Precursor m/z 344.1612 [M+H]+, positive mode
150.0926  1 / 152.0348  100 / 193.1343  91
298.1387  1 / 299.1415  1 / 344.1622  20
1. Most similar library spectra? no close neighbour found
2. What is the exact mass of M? 343.1532
3. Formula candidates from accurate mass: C18H27ClFNS (+0.7 ppm), C18H21N3O4 (+2.1 ppm), C12H30N3O2PS2 (+6.5 ppm), C13H27F2N3OS2 (-7.1 ppm), C18H24ClF2NO (+7.2 ppm); 51 CHNOPSFCl formulas within 10 ppm
4. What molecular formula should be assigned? C18H21N3O4
5. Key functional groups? amide; methoxy; aniline nitrogen; benzene ring; pyridine; piperazine
6. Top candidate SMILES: O(C)c1cc(=O)[nH]cc1C(=O)N1CCN(c2cccc(OC)c2)CC1
7. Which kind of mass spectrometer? Bruker timsTOF Pro 2
8. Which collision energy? 20 eV
9. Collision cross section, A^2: 186.9
